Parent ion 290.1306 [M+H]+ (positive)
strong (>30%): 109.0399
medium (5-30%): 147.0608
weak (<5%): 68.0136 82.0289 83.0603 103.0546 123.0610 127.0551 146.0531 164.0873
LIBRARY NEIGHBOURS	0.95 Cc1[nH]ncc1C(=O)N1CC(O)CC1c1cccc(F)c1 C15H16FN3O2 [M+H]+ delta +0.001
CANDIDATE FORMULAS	C15H16FN3O2 (+2.3 ppm), C12H20ClF4N (+4.4 ppm), C10H16F5N3O (+6.8 ppm); 25 CHNOPSFCl formulas within 10 ppm
FORMULA	C15H16FN3O2
PRECURSOR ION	C15H17FN3O2+
FRAGMENTS	164.0873 C10H11FN+, 147.0608 C10H8F+, 109.0399 C5H5N2O+
SMILES	Cc1[nH]ncc1C(=O)N1CC(O)CC1c1ccc(F)cc1
NAME	5-(4-fluorophenyl)-1-(5-methyl-1H-pyrazole-4-carbonyl)pyrrolidin-3-ol
INSTRUMENT	Bruker timsTOF Pro 2
COLLISION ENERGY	40 eV
CCS	164.4
